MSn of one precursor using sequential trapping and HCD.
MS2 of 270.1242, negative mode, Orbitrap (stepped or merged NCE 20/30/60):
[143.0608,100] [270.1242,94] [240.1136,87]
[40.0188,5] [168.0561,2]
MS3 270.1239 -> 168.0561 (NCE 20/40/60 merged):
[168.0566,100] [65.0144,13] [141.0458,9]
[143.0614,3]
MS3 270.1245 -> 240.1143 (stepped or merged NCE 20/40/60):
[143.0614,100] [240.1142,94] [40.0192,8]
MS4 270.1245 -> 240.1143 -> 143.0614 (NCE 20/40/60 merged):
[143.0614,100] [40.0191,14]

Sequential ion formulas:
C15H16N3O2- -(C5H10O2)-> C10H6N3-
C15H16N3O2- -(CH2O)-> C14H14N3O- -(C5H7NO)-> C9H7N2-
ADDUCT: [M-H]-
FORMULA: C15H17N3O2
SMILES: CC1(CNC(=O)c2cnc(-c3ccccc3)[nH]2)COC1
